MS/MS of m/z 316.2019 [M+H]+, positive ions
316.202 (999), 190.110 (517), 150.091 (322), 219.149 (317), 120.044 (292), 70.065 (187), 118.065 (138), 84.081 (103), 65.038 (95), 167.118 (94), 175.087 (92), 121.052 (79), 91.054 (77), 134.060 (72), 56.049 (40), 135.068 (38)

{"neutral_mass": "315.1947", "candidate_formulas": "C18H25N3O2 (-0.2 ppm), C8H23F2N9O2 (+1.1 ppm), C13H28F3N3S (-3.1 ppm), C13H25F4N3O (+4.0 ppm); 11 CHNOPSFCl formulas within 5 ppm", "formula": "C18H25N3O2", "smiles": "COc1ccccc1N1CCN(C2CCN(C3CC3)C2=O)CC1", "name": "1-cyclopropyl-3-[4-(2-methoxyphenyl)piperazin-1-yl]pyrrolidin-2-one", "instrument": "Orbitrap ID-X, MSn scans merged into one pseudo-MS2", "collision_energy": "NCE 20/40/45/60 merged"}
